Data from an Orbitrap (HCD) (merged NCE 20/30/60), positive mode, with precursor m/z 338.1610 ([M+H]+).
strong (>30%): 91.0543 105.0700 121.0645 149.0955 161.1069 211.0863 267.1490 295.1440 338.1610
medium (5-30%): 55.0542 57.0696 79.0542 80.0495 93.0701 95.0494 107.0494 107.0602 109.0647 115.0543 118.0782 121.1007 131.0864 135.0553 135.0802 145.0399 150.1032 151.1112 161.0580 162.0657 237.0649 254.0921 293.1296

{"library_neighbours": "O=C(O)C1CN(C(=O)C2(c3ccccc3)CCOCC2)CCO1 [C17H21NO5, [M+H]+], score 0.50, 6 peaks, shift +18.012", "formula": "C18H19N5O2", "groups": "amide, benzene ring", "smiles": "O=C(N)c1ccc(-n2nnnc2Oc2ccc(C(C)(C)C)cc2)cc1"}
